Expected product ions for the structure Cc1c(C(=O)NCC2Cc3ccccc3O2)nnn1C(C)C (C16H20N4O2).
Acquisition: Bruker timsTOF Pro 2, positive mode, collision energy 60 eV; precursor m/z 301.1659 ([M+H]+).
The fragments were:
77.039:98[C6H5+] 79.055:70[C6H7+] 103.055:47[C8H7+] 105.070:100[C8H9+] 107.050:55[C7H7O+] 110.035:52[C4H4N3O+] 115.054:20[C9H7+] 131.049:38[C9H7O+]
